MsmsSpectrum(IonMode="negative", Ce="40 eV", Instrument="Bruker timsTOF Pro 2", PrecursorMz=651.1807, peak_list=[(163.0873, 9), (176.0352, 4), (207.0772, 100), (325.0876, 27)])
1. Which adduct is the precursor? [2M-H]-
2. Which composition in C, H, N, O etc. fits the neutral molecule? C14H18N2O5S
3. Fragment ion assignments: 207.0772 C10H11N2O3-; 176.0352 C9H6NO3-; 163.0873 C9H11N2O-
4. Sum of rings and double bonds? 7
5. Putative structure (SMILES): CN(C(=O)NCc1cccc(C(=O)O)c1)C1CCS(=O)(=O)C1
